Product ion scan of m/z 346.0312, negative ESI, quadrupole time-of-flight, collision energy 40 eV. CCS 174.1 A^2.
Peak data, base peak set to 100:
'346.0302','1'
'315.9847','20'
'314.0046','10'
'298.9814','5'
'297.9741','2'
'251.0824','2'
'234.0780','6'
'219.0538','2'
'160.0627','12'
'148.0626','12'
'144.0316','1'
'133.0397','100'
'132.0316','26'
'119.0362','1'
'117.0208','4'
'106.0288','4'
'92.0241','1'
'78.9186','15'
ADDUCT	[M-H]-
FORMULA	C14H14BrN5O
SMILES	[nH]1cnc2ncnc(NC(C)c3ccc(Br)cc3OC)c12
NAME	N-[1-(4-bromo-2-methoxyphenyl)ethyl]-7H-purin-6-amine
